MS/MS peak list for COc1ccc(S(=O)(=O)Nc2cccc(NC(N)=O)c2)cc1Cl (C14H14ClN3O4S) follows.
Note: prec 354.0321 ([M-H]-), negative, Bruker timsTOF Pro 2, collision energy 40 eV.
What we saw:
164.999	100;
232.041	85;
219.984	81;
311.027	51;
191.015	31;
204.973	31;
192.022	16;
91.031	15;
204.960	13;
111.001	9;
140.998	7;
125.988	5
CCS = 179.3
